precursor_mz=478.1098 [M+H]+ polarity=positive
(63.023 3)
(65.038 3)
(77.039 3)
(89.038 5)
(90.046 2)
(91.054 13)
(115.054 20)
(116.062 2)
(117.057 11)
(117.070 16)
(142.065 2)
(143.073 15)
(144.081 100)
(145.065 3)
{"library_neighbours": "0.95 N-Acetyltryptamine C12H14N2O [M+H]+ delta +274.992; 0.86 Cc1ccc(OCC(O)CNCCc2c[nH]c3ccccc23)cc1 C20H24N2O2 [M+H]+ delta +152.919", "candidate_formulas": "C12H27Cl2F2N5O6S (-0.4 ppm), C21H23N3O6S2 (-0.6 ppm), C24H22F3NO2S2 (-3.9 ppm), C10H24F4N7O4PS2 (+4.3 ppm); 187 CHNOPSFCl formulas within 5 ppm", "formula": "C21H23N3O6S2", "fragments": "144.081 C10H10N+, 143.073 C10H9N+, 117.057 C8H7N+, 115.054 C9H7+, 91.054 C7H7+", "smiles": "CCOc1ccc(N2C(=O)CCS2(=O)=O)cc1S(=O)(=O)NCCc1c[nH]c2ccccc12", "instrument": "Orbitrap ID-X, MSn scans merged into one pseudo-MS2", "collision_energy": "merged NCE 15/20/40/60"}
